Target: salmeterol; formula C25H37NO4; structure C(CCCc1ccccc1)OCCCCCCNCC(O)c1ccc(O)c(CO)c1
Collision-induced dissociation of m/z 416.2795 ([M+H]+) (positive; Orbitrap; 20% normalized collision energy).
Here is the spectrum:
abundant: [232.1693 [C15H22NO+] / 380.2588 [C25H34NO2+] / 398.2694 [C25H36NO3+]]
less abundant: [416.2798 [C25H38NO4+]]
